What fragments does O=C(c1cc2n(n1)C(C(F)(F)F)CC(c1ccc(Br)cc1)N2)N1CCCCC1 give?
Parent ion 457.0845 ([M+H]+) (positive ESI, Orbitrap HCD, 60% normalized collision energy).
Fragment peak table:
strong (>30%): 293.9875 390.0056
medium (5-30%): 135.0163 184.0494 193.9598
weak (<5%): 69.0696 84.0807 161.0322 188.0429 192.9648 211.0606 262.9676 275.9772
